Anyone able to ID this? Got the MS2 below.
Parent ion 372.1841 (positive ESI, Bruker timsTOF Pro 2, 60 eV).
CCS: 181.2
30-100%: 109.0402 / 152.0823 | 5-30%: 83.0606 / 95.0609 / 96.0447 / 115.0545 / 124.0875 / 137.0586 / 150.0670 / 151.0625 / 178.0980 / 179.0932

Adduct [M+H]+ -> M = 372.1841 - 1.0073 = 371.1768 Da
56 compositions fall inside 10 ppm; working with C19H22FN5O2 (+2.9 ppm; RDBE 11).
Sub-formulas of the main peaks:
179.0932 C8H11N4O+, loss of C11H12FNO
178.0980 C9H12N3O+, loss of C10H11FN2O
152.0823 C7H10N3O+, loss of C12H13FN2O
115.0545 C9H7+, loss of C10H16FN5O2
96.0447 C5H6NO+, loss of C14H17FN4O
95.0609 C5H7N2+, loss of C14H16FN3O2
83.0606 C4H7N2+, loss of C15H16FN3O2
Pretty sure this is COc1ccnc(N2CCN(C(=O)NC3CC3c3ccc(F)cc3)CC2)n1 - formula checks out as C19H22FN5O2.
